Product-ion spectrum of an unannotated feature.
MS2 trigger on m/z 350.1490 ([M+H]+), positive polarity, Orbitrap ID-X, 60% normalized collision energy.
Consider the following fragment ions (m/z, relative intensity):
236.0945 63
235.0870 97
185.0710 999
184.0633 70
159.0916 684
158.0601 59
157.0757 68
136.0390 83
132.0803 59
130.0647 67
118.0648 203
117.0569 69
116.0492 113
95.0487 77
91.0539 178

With [M+H]+ as the ion type, we get M = 350.1490 - 1.0073 = 349.1417.
32 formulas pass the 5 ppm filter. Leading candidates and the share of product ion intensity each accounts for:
C14H20N7O2P +0.3 ppm, 100%
C13H16FN9O2 +1.8 ppm, 100%
C20H19N3O3 -2.6 ppm, 100%
C11H21FN7O3P -2.9 ppm, 98%
Candidate C20H19N3O3 preferred (-2.6 ppm, RDBE 13); candidates such as C14H20N7O2P achieve the same coverage only with more heteroatom kinds.
With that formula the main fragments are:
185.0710 C11H9N2O+, loss of C9H11NO2
159.0916 C10H11N2+, loss of C10H9NO3
118.0648 C8H8N+, loss of C12H12N2O3
116.0492 C8H6N+, loss of C12H14N2O3
91.0539 C7H7+, loss of C13H13N3O3
Matched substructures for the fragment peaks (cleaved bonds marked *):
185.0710 *C(=O)c1cc(C)nn1-c1ccccc1
159.0916 *c1cc(C)nn1-c1ccccc1
Best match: ETHYL 3-(3-METHYL-1-PHENYL-1H-PYRAZOLE-5-AMIDO)BENZOATE (C20H19N3O3), SMILES Cc1cc(C(=O)Nc2cccc(C(=O)OCC)c2)n(-c2ccccc2)n1
